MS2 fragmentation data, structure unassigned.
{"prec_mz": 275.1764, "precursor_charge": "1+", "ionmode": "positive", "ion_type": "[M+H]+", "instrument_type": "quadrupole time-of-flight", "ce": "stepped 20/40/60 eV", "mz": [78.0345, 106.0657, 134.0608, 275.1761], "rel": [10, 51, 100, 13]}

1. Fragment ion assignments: 134.0608 C8H8NO+; 106.0657 C7H8N+; 78.0345 C5H4N+
2. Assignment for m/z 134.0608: C8H8NO+
3. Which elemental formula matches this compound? C16H22N2O2
4. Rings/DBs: 7
5. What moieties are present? amide, pyridine
6. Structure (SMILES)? O=C(CCc1ccccn1)NCC12CCCC1OCC2
